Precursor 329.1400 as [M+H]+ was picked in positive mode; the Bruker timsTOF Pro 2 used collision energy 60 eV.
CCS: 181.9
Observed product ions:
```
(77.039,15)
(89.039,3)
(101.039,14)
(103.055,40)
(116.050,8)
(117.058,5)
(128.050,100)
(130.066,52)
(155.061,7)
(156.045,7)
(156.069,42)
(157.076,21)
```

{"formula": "C20H16N4O", "name": "N-{[2-(1H-imidazol-1-yl)phenyl]methyl}quinoline-5-carboxamide", "smiles": "O=C(NCc1ccccc1-n1ccnc1)c1cccc2ncccc12"}
